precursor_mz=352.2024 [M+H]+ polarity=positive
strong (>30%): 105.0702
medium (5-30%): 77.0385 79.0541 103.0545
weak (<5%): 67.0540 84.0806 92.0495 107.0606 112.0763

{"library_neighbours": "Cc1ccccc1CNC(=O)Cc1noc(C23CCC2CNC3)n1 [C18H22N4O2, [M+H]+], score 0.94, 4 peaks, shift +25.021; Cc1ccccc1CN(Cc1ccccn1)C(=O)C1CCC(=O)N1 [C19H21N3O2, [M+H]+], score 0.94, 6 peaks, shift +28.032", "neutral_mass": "351.1947", "formula": "C21H25N3O2", "diagnostic_ions": "77.0385 = phenyl", "smiles": "Cc1ccccc1CN(Cc1ccccn1)C(=O)C1CCCCC(=O)N1", "name": "N-[(2-methylphenyl)methyl]-7-oxo-N-[(pyridin-2-yl)methyl]azepane-2-carboxamide", "instrument": "Bruker timsTOF Pro 2", "collision_energy": "60 eV", "ccs": "185.7"}
